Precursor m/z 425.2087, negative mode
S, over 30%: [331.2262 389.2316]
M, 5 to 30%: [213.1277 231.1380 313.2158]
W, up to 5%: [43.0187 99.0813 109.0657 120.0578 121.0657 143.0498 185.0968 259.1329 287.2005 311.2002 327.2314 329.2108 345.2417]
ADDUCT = [M+Cl]-
NEUTRAL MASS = 390.2406
FORMULA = C23H34O5
SMILES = CCCCCC(O)CCC1C(O)CC2Cc3c(cccc3OCC(=O)O)CC21
NAME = Treprostinil
INSTRUMENT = Orbitrap ID-X, MSn scans merged into one pseudo-MS2
COLLISION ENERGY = stepped or merged NCE 15/20/40/60
